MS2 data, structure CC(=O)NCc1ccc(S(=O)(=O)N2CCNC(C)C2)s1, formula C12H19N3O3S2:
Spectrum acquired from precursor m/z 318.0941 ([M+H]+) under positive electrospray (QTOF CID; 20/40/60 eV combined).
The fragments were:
318.0941[100](C12H20N3O3S2+) 156.0484[29](C7H10NOS+) 112.0220[21](C5H6NS+) 99.0916[29](C5H11N2+) 98.0837[19](C5H10N2+) 97.0764[28](C5H9N2+) 97.0110[60](C5H5S+) 85.0762[74](C4H9N2+)
CCS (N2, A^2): 163.6
